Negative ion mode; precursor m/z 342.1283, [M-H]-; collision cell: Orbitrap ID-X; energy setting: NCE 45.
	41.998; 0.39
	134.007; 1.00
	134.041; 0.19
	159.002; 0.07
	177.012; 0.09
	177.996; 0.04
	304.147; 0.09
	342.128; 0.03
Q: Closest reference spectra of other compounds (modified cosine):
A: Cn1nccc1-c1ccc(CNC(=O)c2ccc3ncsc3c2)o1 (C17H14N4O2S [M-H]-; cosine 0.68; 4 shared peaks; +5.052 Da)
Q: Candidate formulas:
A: C9H23FN7O2PS (+0.1 ppm), C18H21N3O2S (+0.4 ppm), C13H24F2NO5P (-1.3 ppm), C9H22ClN7O5 (-4.4 ppm), C23H18FNO (-4.9 ppm); 31 CHNOPSFCl formulas within 5 ppm
Q: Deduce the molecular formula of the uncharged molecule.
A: C18H21N3O2S
Q: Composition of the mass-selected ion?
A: C18H20N3O2S-
Q: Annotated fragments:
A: 177.012 C8H5N2OS-, 134.007 C7H4NS-, 41.998 CNO-
Q: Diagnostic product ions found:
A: 41.998 = cyanate
Q: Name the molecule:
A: N-(1-cyclohexyl-5-oxopyrrolidin-3-yl)thieno[3,2-b]pyridine-6-carboxamide
Q: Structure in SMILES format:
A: O=C(NC1CC(=O)N(C2CCCCC2)C1)c1cnc2ccsc2c1
